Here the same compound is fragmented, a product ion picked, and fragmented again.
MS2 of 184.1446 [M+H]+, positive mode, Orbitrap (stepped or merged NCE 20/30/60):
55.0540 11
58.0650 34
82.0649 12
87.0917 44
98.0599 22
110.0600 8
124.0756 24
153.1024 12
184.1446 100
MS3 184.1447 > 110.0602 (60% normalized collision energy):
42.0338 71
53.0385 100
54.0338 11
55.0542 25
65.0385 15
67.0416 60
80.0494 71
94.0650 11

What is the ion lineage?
C9H18N3O+ -(C3H10N2)-> C6H8NO+
Question: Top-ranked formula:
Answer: C9H17N3O
Question: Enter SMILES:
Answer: CN1CCNC(=O)C12CCNCC2
